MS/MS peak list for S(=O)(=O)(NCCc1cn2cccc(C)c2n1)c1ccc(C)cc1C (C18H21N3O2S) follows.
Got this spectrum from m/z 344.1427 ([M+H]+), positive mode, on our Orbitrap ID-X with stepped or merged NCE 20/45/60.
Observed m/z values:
Abundant (above 30% of base peak): m/z 146.084 [C9H10N2+] 344.142 [C18H22N3O2S+]
Less abundant (5-30%): m/z 105.070 [C8H9+] 145.076 [C9H9N2+] 147.092 [C9H11N2+] 159.092 [C10H11N2+]
Low abundance (below 5%): m/z 172.087 [C10H10N3+] 173.095 [C10H11N3+]
